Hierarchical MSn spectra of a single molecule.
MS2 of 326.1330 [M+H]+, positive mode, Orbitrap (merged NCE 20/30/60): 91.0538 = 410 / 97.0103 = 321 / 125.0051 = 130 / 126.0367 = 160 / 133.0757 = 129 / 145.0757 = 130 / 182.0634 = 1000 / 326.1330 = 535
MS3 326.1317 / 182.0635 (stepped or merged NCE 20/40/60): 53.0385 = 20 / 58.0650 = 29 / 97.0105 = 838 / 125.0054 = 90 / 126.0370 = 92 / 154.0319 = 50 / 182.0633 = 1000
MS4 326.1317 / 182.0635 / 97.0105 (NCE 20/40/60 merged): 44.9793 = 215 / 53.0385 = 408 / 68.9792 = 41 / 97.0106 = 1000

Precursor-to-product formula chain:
C18H20N3OS+, minus C9H8N2 gives C9H12NOS+, minus C4H7NO gives C5H5S+
{"formula": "C18H19N3OS", "smiles": "O=C(Cc1cccs1)NCCCn1ccnc1-c1ccccc1"}
